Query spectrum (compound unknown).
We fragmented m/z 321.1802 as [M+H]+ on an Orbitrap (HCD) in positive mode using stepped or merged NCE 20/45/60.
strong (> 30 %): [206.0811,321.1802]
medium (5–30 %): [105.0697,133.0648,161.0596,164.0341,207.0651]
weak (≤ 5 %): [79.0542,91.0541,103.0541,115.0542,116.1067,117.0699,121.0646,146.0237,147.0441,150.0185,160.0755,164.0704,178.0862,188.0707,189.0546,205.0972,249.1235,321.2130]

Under [M+H]+, neutral M equals 321.1802 - 1.0073 = 320.1729 Da.
Filtering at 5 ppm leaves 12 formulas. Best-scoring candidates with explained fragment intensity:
C15H26F2N2OS -1.5 ppm, 84%
C17H24N2O4 -2.1 ppm, 100%
C10H21FN8O3 +2.7 ppm, 68%
With C17H24N2O4, the peak at m/z 161.0596 becomes C10H9O2+; with C15H26F2N2OS it stays unassigned.
Going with C17H24N2O4 here - most fragments fit it, -2.1 ppm off, RDBE 7.
Key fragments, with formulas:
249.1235 C13H17N2O3+, loss of C4H8O
207.0651 C11H11O4+, loss of C6H14N2
206.0811 C11H12NO3+, loss of C6H13NO
189.0546 C11H9O3+, loss of C6H16N2O
164.0341 C8H6NO3+, loss of C9H19NO
161.0596 C10H9O2+, loss of C7H16N2O2
133.0648 C9H9O+, loss of C8H16N2O3
116.1067 C6H14NO+, loss of C11H11NO3
105.0697 C8H9+, loss of C9H16N2O4
Assign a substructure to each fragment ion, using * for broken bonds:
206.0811 *C(=O)c1coc2c1C(=O)NCC(C)(C)C2
116.1067 *N1CCOCCC1C
The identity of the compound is CC1CCOCCN1C(=O)c1coc2c1C(=O)NCC(C)(C)C2, formula C17H24N2O4.
